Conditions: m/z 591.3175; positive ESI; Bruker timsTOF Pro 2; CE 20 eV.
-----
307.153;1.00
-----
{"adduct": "[2M+Na]+", "neutral_mass": "284.1637", "formula": "C16H20N4O"}
